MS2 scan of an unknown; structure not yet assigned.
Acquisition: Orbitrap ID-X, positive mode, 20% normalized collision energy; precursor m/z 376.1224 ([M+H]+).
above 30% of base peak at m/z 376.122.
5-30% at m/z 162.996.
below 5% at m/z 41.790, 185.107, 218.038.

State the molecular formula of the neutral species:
C20H17N5OS
Give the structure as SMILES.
O=C(c1ccc2nsnc2c1)N1CC(n2c(C3CC3)nc3ccccc32)C1
